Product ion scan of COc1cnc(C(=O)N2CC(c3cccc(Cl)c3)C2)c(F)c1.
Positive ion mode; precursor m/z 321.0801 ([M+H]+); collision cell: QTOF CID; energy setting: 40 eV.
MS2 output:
strong (>30%): 126.0354 [C6H5FNO+] 154.0302 [C7H5FNO2+]
medium (5-30%): 116.0622 [C9H8+] 144.0460 115.0546 [C9H7+] 111.0120
weak (<5%): 151.0310 [C9H8Cl+] 96.0250 [C5H3FN+]
CCS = 173.3
